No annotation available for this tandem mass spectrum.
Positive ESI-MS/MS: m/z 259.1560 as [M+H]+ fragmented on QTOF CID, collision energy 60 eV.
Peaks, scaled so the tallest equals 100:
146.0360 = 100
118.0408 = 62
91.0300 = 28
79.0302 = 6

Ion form [M+H]+; neutral M computed as 259.1560 - 1.0073 = 258.1487.
With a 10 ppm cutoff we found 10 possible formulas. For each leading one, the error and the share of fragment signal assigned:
C11H19FN4O2 -1.9 ppm, 100%
C14H18N4O +2.6 ppm, 100%
C12H23N2O2P -3.8 ppm, 100%
Tied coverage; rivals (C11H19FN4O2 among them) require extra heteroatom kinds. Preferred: C14H18N4O, +2.6 ppm, RDBE 8.
Interpretation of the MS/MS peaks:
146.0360 C7H4N3O+, loss of C7H15N
118.0408 C6H4N3+, loss of C8H15NO
Fragment-to-structure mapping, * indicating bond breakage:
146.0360 *C(=O)c1cnn2cccnc12
118.0408 *c1cnn2cccnc12
Verdict: c1ccn2ncc(C(=O)NC3CCCCC3C)c2n1 (formula C14H18N4O).
